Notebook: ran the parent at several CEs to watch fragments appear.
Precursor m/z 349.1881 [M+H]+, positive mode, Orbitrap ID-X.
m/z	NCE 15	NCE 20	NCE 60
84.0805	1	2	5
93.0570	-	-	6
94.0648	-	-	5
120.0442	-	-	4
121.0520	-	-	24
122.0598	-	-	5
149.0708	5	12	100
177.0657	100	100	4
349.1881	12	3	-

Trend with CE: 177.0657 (C9H9N2O2+) dominant early, 149.0708 (C8H9N2O+) dominant late.
1. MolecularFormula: C17H24N4O4
2. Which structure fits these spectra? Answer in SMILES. CCOC(=O)N1CCC(NC(=O)Cn2nc(C3CC3)ccc2=O)CC1
